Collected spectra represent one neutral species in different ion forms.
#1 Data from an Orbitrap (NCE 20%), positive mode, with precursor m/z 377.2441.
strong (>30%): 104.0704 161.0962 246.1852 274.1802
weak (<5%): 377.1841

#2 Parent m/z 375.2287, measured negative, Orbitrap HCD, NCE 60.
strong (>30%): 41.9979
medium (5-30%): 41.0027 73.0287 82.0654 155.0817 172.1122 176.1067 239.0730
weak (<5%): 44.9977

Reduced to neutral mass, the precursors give 376.2368 from 377.2441 as [M+H]+; 376.2360 from 375.2287 as [M-H]-.
1. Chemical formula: C21H32N2O4
2. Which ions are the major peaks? from the [M-H]- precursor, 44.9977 CHO2-, 41.9979 CNO-, 41.0027 C2HO-
3. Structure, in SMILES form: COC(=O)CCNC(=O)C(CC(C)C)NC(=O)c1ccc(C(C)(C)C)cc1
